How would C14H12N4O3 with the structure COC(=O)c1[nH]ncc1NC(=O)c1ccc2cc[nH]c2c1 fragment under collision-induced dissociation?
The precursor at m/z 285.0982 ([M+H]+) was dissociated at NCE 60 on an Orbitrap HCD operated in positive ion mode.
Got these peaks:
**major (> 30 %)** 144.044	134.060	144.056	116.049
**moderate (5–30 %)** 89.038	92.049
